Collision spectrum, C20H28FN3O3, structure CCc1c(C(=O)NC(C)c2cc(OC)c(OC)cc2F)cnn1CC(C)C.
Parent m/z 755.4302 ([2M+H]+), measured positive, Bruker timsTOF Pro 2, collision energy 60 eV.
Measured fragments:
140.0825 / 2.7 | 179.1182 / 21.0 C10H15N2O+ | 183.0820 / 100.0 C10H12FO2+ | 196.1444 / 6.5 C10H18N3O+ | 378.2193 / 28.7 C20H29FN3O3+
Collision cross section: 278.3
